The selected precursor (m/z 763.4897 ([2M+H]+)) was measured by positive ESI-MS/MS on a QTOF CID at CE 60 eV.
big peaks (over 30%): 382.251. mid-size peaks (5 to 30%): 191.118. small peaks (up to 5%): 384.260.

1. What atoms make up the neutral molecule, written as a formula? C23H31N3O2
2. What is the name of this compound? (1-{6-[ethyl(propyl)amino]pyridine-3-carbonyl}-3-phenylpiperidin-3-yl)methanol
3. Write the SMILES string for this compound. CCCN(CC)c1ccc(C(=O)N2CCCC(CO)(c3ccccc3)C2)cn1
